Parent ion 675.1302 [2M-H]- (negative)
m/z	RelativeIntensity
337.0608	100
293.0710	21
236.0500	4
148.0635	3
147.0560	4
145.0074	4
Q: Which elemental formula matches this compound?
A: C13H14N4O5S
Q: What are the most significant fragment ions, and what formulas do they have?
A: 236.0500 C10H10N3O2S-; 147.0560 C8H7N2O-; 145.0074 C4H5N2O2S-
Q: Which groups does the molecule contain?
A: carboxylic acid, amide, aniline nitrogen, sulfonamide, benzene ring, imidazole
Q: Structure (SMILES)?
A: Cn1cnc(S(=O)(=O)Nc2ccc(C(=O)NCC(=O)O)cc2)c1
Q: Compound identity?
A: 2-{[4-(1-methyl-1H-imidazole-4-sulfonamido)phenyl]formamido}acetic acid
Q: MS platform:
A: Bruker timsTOF Pro 2
Q: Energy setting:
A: stepped 20/40/60 eV
Q: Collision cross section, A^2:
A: 235.7
